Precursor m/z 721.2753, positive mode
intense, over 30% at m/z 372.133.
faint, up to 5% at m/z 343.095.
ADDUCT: [2M+Na]+
FORMULA: C20H19N3O3
INSTRUMENT: Bruker timsTOF Pro 2
COLLISION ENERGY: 20/40/60 eV combined
CCS: 247.7
